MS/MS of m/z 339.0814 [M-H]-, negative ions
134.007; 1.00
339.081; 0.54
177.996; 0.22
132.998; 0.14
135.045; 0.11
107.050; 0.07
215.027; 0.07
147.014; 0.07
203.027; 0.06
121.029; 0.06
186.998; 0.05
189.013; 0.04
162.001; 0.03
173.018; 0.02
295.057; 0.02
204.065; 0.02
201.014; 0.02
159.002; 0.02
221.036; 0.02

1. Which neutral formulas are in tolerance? C10H15ClF6N4 (-0.8 ppm), C18H16N2O3S (+1.5 ppm), C14H20F3O2PS (+3.8 ppm), C15H14F2N2O5 (+4.7 ppm); 98 CHNOPSFCl formulas within 10 ppm
2. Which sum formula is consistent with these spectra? C18H16N2O3S
3. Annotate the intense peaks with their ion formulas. 215.027 C11H7N2OS-, 189.013 C9H5N2OS-, 186.998 C9H3N2OS-, 162.001 C8H4NOS-, 135.045 C8H7O2-, 134.007 C7H4NS-, 121.029 C7H5O2-, 107.050 C7H7O-
4. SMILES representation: O=C(c1ccc2ncsc2c1)N1CCOC(c2cccc(O)c2)C1
5. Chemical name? 3-[4-(1,3-benzothiazole-6-carbonyl)morpholin-2-yl]phenol
6. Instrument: Bruker timsTOF Pro 2
7. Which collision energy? 40 eV
8. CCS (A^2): 178.0
